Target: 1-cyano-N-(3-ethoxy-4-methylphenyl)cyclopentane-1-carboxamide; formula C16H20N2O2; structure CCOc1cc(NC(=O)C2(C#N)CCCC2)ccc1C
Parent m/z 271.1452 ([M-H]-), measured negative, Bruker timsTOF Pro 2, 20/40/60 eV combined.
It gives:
m/z	rel. int.	annotation
271.1461	34.1	C16H19N2O2-
94.0669	100.0	C6H8N-
92.0510	22.4	C6H6N-
66.0355	5.7	C4H4N-
